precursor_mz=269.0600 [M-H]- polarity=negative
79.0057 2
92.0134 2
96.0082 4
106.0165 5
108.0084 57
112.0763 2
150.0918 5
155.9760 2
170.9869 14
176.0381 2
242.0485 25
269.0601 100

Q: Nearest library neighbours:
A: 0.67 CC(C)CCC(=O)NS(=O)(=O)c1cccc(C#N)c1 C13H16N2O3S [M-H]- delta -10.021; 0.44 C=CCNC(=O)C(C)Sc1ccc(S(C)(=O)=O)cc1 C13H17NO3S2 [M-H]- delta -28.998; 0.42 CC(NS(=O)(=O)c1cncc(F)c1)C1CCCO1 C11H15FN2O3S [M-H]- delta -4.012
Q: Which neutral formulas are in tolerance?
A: C11H14N2O4S (-0.6 ppm), C9H16FO6P (+1.6 ppm), C8H13ClF2N4O2 (-8.3 ppm); 38 CHNOPSFCl formulas within 10 ppm
Q: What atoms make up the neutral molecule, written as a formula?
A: C11H14N2O4S
Q: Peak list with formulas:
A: 242.0485 C10H12NO4S-, 170.9869 C5H3N2O3S-
Q: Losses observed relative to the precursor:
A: CHN (hydrogen cyanide) to 242.0485
Q: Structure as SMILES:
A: C(#N)c1ccc(S(=O)(=O)NCC2(O)CCCC2)o1
Q: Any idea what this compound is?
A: 5-cyano-N-[(1-hydroxycyclopentyl)methyl]furan-2-sulfonamide
Q: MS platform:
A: Bruker timsTOF Pro 2
Q: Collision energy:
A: 20 eV
Q: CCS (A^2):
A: 168.9
